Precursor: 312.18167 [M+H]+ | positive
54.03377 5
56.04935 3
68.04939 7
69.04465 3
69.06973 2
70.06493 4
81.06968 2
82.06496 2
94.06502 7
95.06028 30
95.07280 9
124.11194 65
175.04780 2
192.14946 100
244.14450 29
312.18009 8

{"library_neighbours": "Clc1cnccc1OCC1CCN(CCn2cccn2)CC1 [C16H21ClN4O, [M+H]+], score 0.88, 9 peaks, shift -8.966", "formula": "C17H21N5O", "smiles": "N#Cc1ccnc(OCC2CCN(CCn3cccn3)CC2)c1", "instrument": "Orbitrap ID-X, MSn scans merged into one pseudo-MS2", "collision_energy": "stepped or merged NCE 20/30/40/60"}
